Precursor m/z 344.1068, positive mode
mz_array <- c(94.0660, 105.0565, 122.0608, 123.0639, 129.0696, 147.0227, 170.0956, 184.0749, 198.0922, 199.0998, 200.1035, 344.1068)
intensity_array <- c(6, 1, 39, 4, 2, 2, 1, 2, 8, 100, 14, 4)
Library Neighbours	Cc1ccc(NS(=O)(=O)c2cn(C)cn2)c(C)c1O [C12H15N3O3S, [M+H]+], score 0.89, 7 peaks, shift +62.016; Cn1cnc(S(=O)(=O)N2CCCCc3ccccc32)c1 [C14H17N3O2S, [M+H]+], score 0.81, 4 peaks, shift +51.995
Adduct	[M+H]+
Neutral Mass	343.0991
Formula	C17H17N3O3S
Fragments	199.0998 C13H13NO+, 198.0922 C13H12NO+, 122.0608 C7H8NO+, 94.0660 C6H8N+
Rdbe	11
Smiles	CN(c1ccc(Oc2ccccc2)cc1)S(=O)(=O)c1cn(C)cn1
Instrument	Bruker timsTOF Pro 2
Collision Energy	stepped 20/40/60 eV
Ccs	185.5
